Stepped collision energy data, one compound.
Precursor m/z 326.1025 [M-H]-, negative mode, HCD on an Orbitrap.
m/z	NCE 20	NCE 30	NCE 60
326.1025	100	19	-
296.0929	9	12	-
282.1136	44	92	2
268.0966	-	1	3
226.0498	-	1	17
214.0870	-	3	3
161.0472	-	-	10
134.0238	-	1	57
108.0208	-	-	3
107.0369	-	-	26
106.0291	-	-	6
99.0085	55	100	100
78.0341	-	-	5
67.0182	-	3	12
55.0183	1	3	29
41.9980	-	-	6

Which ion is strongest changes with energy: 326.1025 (C18H16NO5-) at the low end, 99.0085 (C4H3O3-) at the high end.
FRAGMENTS: 296.0929 C17H14NO4-, 282.1136 C17H16NO3-, 226.0498 C13H8NO3-, 161.0472 C9H7NO2-, 134.0238 C7H4NO2-, 107.0369 C6H5NO-, 99.0085 C4H3O3-, 67.0182 C4H3O-
FORMULA: C18H17NO5
CLASS: Benzene and substituted derivatives / Diphenylethers
SMILES: COc1ccccc1Oc1ccc(N2CC(C(=O)O)CC2=O)cc1
NAME: 1-[4-(2-methoxyphenoxy)phenyl]-5-oxopyrrolidine-3-carboxylic acid
